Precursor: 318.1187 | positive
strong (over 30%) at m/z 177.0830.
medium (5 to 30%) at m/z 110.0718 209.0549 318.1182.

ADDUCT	[M+H]+
NEUTRAL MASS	317.1110
FORMULA	C15H16FN5S
FRAGMENTS	209.0549 C10H10FN2S+; 177.0830 C10H10FN2+; 110.0718 C5H8N3+
SMILES	CCn1c(CSc2nncn2C2CC2)nc2cc(F)ccc21
INSTRUMENT	Bruker timsTOF Pro 2
COLLISION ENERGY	20 eV
CCS	171.6
